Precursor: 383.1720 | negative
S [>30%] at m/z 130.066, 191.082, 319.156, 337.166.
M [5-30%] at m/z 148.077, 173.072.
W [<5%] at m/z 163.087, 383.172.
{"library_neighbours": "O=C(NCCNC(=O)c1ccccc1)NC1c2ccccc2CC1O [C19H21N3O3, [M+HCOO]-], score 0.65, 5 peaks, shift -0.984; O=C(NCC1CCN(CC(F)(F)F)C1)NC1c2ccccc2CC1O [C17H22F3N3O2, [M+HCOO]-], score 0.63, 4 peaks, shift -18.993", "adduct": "[M+HCOO]-", "formula": "C19H22N4O2", "fragments": "337.166 C19H21N4O2-, 319.156 C19H19N4O-, 191.082 C10H11N2O2-, 173.072 C10H9N2O-, 148.077 C9H10NO-, 130.066 C9H8N-", "smiles": "O=C(NCCc1cnc(C2CC2)nc1)NC1c2ccccc2CC1O", "instrument": "Bruker timsTOF Pro 2", "collision_energy": "20 eV", "ccs": "210.5"}
